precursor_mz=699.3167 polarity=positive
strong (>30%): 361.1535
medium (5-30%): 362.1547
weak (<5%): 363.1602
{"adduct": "[2M+Na]+", "formula": "C20H22N2O3", "instrument": "Bruker timsTOF Pro 2", "collision_energy": "40 eV", "ccs": "258.2"}
